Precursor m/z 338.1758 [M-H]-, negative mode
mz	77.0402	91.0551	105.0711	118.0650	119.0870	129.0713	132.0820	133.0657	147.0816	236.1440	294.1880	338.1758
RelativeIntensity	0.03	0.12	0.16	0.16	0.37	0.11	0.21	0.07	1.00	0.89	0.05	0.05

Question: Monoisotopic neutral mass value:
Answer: 339.1834
Question: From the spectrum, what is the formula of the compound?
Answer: C21H25NO3
Question: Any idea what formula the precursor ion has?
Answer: C21H24NO3-
Question: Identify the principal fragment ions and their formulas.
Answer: 236.1440 C17H18N-; 147.0816 C10H11O-; 119.0870 C9H11-
Question: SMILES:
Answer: Cc1ccc(C)c(C2CN(Cc3ccc(C(=O)O)cc3)C(C)CO2)c1
Question: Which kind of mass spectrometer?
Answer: Bruker timsTOF Pro 2
Question: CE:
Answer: 40 eV
Question: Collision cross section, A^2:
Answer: 199.8
